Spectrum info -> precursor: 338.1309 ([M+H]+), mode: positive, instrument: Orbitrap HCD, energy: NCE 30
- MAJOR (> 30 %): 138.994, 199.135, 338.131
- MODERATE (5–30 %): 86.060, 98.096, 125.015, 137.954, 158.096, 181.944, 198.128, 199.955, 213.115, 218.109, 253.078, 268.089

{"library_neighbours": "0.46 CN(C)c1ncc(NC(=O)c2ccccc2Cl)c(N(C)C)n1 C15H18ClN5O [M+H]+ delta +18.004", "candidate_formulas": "C14H19F4N3S (+0.1 ppm), C21H20ClNO (+0.8 ppm), C11H23N5O3S2 (-1.8 ppm), C9H17F2N9OS (-2.6 ppm), C10H23Cl2F2N5O (-3.4 ppm); 31 CHNOPSFCl formulas within 5 ppm", "formula": "C21H20ClNO", "precursor_ion": "C21H21ClNO+", "rdbe": "12", "groups": "ketone; benzene ring; pyrrolidine; aryl chloride", "smiles": "O=C(C1=C(N2CCCC2)CCc2ccccc21)c1ccccc1Cl"}
